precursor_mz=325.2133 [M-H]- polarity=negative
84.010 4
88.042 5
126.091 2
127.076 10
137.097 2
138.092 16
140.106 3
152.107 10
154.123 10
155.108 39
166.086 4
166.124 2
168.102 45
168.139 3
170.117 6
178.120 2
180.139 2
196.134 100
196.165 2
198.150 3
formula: C17H30N2O4
fragments: 196.134 C11H18NO2-, 168.102 C9H14NO2-, 155.108 C9H15O2-, 154.123 C9H16NO-, 138.092 C8H12NO-
rdbe: 4
smiles: CC(C)CC1(C(=O)N2CCOC(CN(C)CC(=O)O)C2)CCC1
instrument: Bruker timsTOF Pro 2
collision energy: 60 eV
ccs: 180.5
